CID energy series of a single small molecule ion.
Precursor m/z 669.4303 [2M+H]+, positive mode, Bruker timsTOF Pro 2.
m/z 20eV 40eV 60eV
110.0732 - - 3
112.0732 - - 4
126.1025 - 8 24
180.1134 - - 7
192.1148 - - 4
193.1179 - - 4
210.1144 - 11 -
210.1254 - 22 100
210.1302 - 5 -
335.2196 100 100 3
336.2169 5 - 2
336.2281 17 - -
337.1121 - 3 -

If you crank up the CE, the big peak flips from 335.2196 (C16H27N6O2+) to 210.1254 (C10H16N3O2+).
- What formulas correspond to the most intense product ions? 335.2196 C16H27N6O2+, 210.1254 C10H16N3O2+, 126.1025 C6H12N3+
- What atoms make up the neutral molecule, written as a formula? C16H26N6O2
- Putative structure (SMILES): o1nc(C)nc1CC1(O)CCCN(Cc2nnc(C(C)C)n2C)C1
